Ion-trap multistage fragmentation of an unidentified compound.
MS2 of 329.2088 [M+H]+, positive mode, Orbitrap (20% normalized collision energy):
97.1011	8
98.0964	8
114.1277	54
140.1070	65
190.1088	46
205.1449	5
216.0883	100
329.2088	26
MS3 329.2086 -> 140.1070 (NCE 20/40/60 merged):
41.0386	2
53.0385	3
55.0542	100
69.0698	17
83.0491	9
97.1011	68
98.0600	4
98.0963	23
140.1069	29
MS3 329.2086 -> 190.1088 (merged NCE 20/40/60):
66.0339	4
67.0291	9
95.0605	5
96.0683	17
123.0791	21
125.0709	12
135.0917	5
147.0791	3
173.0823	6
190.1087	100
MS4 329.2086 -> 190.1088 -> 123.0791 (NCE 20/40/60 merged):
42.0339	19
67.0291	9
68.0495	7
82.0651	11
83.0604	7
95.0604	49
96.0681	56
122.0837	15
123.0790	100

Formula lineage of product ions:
C17H25N6O+ -(C9H11N5)-> C8H14NO+
C17H25N6O+ -(C8H13NO)-> C9H12N5+
formula: C17H24N6O
smiles: Cc1cc(C)nc(-n2nccc2NC(=O)N2CC(C)CC2(C)C)n1
